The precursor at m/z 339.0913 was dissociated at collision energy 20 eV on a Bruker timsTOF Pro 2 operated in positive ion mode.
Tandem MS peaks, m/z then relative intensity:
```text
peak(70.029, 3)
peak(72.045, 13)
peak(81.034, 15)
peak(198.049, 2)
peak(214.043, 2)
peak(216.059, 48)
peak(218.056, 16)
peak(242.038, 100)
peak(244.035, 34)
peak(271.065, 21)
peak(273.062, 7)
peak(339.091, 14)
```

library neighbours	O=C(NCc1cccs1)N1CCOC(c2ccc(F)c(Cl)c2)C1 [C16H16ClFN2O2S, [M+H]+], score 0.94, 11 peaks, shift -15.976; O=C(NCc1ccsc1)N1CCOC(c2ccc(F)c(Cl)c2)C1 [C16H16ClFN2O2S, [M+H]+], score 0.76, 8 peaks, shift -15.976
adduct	[M+H]+
candidate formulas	C16H16ClFN2O3 (+2.0 ppm), C12H20ClF4O2P (+4.3 ppm), C10H17ClFN6O2P (+5.0 ppm), C11H19ClN4O4S (+7.3 ppm); 105 CHNOPSFCl formulas within 10 ppm
formula	C16H16ClFN2O3
smiles	c1(CNC(=O)N2CCOC(c3ccc(F)c(Cl)c3)C2)ccco1
